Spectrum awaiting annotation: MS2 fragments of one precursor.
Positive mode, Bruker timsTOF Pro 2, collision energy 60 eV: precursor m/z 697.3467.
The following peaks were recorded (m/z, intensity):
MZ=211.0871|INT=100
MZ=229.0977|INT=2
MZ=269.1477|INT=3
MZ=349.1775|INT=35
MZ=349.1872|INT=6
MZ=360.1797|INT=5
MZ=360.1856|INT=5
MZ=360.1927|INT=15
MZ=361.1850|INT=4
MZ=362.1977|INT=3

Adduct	[2M+H]+
Formula	C19H20N6O
Smiles	Cc1nnc2n1CCN(C(=O)c1cc(C3CC3)nn1-c1ccccc1)C2
